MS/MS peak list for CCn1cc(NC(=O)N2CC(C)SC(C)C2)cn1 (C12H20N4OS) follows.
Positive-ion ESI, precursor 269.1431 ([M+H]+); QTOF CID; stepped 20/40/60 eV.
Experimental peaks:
82.040: 47 [C3H4N3+], 110.035: 438 [C4H4N3O+], 132.085: 141 [C6H14NS+], 138.067: 1000 [C6H8N3O+], 269.144: 191 [C12H21N4OS+]
CCS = 170.0
